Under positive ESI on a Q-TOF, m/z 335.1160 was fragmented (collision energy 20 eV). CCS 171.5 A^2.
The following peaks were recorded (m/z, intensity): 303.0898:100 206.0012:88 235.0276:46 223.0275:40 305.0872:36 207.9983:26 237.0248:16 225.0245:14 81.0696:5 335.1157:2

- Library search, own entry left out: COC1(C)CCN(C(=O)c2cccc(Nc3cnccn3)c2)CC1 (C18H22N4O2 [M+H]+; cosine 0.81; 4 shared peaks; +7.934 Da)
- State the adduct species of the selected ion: [M+H]+
- Formula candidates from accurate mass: C17H19ClN2O3 (+0.9 ppm), C10H21F2N2O6P (-5.4 ppm), C17H19ClF4 (-7.2 ppm); 79 CHNOPSFCl formulas within 10 ppm
- Chemical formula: C17H19ClN2O3
- Sum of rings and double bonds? 9
- Translate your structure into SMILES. COC1CCCC1CNC(=O)c1ncoc1-c1ccccc1Cl
- So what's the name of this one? 5-(2-chlorophenyl)-N-[(2-methoxycyclopentyl)methyl]-1,3-oxazole-4-carboxamide
